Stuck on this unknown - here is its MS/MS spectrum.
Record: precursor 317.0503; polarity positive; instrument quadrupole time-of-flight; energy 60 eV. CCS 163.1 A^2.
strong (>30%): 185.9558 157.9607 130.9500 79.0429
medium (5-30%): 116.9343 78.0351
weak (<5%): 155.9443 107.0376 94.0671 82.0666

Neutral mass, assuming [M+H]+: 317.0503 - 1.0073 = 316.0430 Da.
The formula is C12H17BrN2O3 (+2.4 ppm, RDBE 5).
Identify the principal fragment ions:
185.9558 C6H5BrNO+, loss of C6H13NO2
157.9607 C5H5BrN+, loss of C7H13NO3
107.0376 C6H5NO+, loss of C6H13BrNO2
79.0429 C5H5N+, loss of C7H13BrNO3
78.0351 C5H4N+, loss of C7H14BrNO3
Rough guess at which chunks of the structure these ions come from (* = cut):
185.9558 *C(=O)c1cc(Br)cn1C
157.9607 *c1cc(Br)cn1C
107.0376 *C(=O)c1cc(*)cn1C
79.0429 *c1cc(*)n(C)c1
Everything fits COC1CC(CO)N(C(=O)c2cc(Br)cn2C)C1, a C12H17BrN2O3 molecule.
